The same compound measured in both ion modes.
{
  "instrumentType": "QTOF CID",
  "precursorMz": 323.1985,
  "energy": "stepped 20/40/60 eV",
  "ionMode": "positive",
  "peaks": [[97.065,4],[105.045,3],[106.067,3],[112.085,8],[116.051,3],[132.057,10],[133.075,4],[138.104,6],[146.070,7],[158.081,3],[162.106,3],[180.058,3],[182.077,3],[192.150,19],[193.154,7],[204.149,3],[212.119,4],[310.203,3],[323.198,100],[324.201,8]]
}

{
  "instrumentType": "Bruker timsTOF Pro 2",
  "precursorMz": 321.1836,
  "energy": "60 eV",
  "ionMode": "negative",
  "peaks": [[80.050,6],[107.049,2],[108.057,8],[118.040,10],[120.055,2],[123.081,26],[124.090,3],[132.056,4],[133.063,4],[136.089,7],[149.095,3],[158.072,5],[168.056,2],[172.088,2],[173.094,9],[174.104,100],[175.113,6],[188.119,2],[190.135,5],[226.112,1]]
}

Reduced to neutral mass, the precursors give 322.1912 from 323.1985 as [M+H]+, 322.1909 from 321.1836 as [M-H]-.
{"formula": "C18H22N6", "fragments": "from the [M-H]- precursor, 174.104 C10H12N3-, 173.094 C10H11N3-, 123.081 C6H9N3-, 118.040 C6H4N3-, 108.057 C5H6N3-", "smiles": "CC(C)c1n[nH]c(C2CN(c3cnccc3C#N)CC2C2CC2)n1"}
